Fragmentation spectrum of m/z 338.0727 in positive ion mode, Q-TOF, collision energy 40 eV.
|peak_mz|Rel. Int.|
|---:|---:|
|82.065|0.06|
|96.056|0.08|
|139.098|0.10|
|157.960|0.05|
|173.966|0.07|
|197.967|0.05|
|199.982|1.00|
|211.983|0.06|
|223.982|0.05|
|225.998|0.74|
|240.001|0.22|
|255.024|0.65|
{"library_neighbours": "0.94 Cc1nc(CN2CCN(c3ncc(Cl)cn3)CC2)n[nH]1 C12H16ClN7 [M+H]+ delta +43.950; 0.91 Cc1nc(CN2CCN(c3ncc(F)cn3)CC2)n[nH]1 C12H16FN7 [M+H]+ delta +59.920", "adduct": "[M+H]+", "formula": "C12H16BrN7", "fragments": "255.024 C9H12BrN4+, 240.001 C8H9BrN4+, 225.998 C8H9BrN3+, 199.982 C6H7BrN3+, 139.098 C6H11N4+", "smiles": "Cc1nc(CN2CCN(c3ncc(Br)cn3)CC2)n[nH]1", "name": "5-bromo-2-{4-[(5-methyl-1H-1,2,4-triazol-3-yl)methyl]piperazin-1-yl}pyrimidine"}
